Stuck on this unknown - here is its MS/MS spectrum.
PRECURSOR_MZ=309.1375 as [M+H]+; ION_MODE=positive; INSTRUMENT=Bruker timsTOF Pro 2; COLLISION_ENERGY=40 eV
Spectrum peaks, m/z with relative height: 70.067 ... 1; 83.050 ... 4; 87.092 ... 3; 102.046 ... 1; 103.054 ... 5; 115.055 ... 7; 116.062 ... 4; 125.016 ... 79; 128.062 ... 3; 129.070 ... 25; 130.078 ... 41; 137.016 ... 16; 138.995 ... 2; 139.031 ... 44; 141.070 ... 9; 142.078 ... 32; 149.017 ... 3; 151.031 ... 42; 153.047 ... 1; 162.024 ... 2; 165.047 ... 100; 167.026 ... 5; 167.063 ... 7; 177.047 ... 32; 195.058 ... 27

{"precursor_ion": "C16H22ClN2O2+", "diagnostic_ions": "125.016 = chlorobenzyl", "formula": "C16H21ClN2O2", "groups": "amide; primary amine; benzene ring; pyrrolidine; aryl chloride", "smiles": "NC1CCN(C(=O)C2(c3cccc(Cl)c3)CCOCC2)C1"}
